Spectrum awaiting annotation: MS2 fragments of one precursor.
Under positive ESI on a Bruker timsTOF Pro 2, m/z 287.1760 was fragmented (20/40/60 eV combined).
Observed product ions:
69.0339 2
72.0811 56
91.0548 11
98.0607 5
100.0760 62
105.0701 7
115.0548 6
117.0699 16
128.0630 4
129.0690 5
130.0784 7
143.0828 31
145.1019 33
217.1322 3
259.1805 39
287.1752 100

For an [M+H-NH3]+ ion, the uncharged species has mass 287.1760 + 16.0193 = 303.1953 Da.
Q: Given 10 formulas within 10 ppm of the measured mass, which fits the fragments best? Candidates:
C14H26FN3O3 -1.8 ppm, 75%
C17H25N3O2 +2.0 ppm, 100%
C10H22FN9O +7.1 ppm, 85%
C14H29N3O2S -9.2 ppm, 60%
C12H23F2N7 -10.0 ppm, 71%
Evidence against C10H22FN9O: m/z 143.0828 is matched only by C6H11N2O2+ from C17H25N3O2.
Formula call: C17H25N3O2 | +2.0 ppm | RDBE 7
MS2 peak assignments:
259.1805 C16H23N2O+, loss of carbon monoxide (CO)
145.1019 C11H13+, loss of C6H10N2O2
143.0828 C6H11N2O2+, loss of C11H12
117.0699 C9H9+, loss of C8H14N2O2
100.0760 C5H10NO+, loss of C12H13NO
91.0548 C7H7+, loss of C10H16N2O2; benzyl/tropylium
72.0811 C4H10N+, loss of C13H13NO2
These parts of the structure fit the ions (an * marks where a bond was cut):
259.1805 *C(C)(C)CNC(=O)NCC1(C)Cc2ccccc2C1
145.1019 *CC1(C)Cc2ccccc2C1
143.0828 *C(=O)NCC(C)(C)C(N)=O
117.0699 *C1(*)Cc2ccccc2C1
Annotation: CC1(CNC(=O)NCC(C)(C)C(N)=O)Cc2ccccc2C1, C17H25N3O2
